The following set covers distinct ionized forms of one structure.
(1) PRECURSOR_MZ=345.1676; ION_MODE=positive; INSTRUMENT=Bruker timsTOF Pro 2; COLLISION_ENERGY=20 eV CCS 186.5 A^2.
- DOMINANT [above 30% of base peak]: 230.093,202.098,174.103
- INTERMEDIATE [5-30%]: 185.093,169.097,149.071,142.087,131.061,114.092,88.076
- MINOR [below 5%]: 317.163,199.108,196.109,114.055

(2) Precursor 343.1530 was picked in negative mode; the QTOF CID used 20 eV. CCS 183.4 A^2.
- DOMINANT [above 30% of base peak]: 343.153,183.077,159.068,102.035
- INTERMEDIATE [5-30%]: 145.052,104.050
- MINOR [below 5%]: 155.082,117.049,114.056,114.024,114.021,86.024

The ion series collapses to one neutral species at 344.1603 from 345.1676 as [M+H]+, 344.1603 from 343.1530 as [M-H]-.
{"formula": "C16H20N6O3", "fragments": "from the [M-H]- precursor, 183.077 C8H11N2O3-; 159.068 C8H7N4-; 145.052 C7H5N4-; 86.024 C3H4NO2-", "smiles": "CC(NC(=O)Cn1nnc(-c2ccccc2)n1)C(=O)N1CCOCC1"}
